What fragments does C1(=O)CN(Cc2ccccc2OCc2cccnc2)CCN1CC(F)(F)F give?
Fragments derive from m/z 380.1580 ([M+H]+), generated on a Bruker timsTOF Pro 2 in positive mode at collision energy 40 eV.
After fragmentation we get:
92.050  100 "C6H6N+"
130.065  3 "C9H8N+"
154.066  3
155.073  3 "C11H9N+"
156.081  3
167.074  10
168.081  6 "C12H10N+"
170.097  24 "C12H12N+"
180.081  4 "C13H10N+"
181.088  3 "C13H11N+"
183.068  14 "C12H9NO+"
196.076  7
198.092  86 "C13H12NO+"
